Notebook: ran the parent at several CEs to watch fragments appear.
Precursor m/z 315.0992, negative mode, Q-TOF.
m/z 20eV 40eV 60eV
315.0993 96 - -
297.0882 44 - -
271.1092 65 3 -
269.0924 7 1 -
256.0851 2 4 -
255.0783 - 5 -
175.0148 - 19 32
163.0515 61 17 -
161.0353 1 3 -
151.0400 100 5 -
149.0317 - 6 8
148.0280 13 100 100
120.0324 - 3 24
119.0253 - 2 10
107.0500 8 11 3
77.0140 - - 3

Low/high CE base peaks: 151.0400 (C8H7O3-) / 148.0280 (C7H4N2O2-).
- Ion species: [M-H]-
- What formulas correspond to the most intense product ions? 297.0882 C16H13N2O4-; 271.1092 C15H15N2O3-; 175.0148 C8H3N2O3-; 163.0515 C8H7N2O2-; 151.0400 C8H7O3-; 148.0280 C7H4N2O2-; 107.0500 C7H7O-
- Give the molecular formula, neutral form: C16H16N2O5
- Output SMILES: Cn1c(=O)oc2cc(NC(=O)C3CC=CCC3C(=O)O)ccc21
